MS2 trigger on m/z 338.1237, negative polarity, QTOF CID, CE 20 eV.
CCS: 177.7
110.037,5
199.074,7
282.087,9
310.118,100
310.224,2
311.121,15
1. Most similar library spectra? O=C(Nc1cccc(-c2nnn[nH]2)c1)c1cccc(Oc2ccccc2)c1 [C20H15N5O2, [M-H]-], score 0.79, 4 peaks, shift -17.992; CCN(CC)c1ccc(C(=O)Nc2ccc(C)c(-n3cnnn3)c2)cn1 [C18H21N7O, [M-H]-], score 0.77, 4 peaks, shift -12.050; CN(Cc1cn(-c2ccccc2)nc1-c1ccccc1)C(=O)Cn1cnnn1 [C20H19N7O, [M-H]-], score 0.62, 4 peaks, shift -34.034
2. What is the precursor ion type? [M-H]-
3. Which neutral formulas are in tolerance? C15H16F3N5O (+0.8 ppm), C12H23ClFN5OS (+4.1 ppm), C17H17N5O3 (-6.4 ppm); 51 CHNOPSFCl formulas within 10 ppm
4. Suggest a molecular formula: C15H16F3N5O
5. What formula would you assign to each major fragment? 199.074 C11H10F3-
6. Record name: 2-(1H-1,2,3,4-tetrazol-1-yl)-N-({1-[3-(trifluoromethyl)phenyl]cyclobutyl}methyl)acetamide
7. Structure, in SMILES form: O=C(Cn1cnnn1)NCC1(c2cccc(C(F)(F)F)c2)CCC1
